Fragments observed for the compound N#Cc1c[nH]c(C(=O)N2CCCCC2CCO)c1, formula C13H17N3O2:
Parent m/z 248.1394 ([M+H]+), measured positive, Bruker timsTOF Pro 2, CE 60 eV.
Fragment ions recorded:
mz | Abundance [%] | annotation
64.019 | 19 | C4H2N+
67.055 | 39 | C5H7+
70.065 | 14 | C4H8N+
77.039 | 7 | C6H5+
79.053 | 5 | C6H7+
82.067 | 3 | C5H8N+
84.081 | 89 | C5H10N+
91.030 | 100 | C5H3N2+
93.071 | 3 | C7H9+
95.085 | 7 | C7H11+
112.114 | 11 | C7H14N+
113.096 | 3 | C7H13O+
119.024 | 82 | C6H3N2O+
120.021 | 3 | 
128.071 | 2 | C6H10NO2+
130.124 | 6 | C7H16NO+
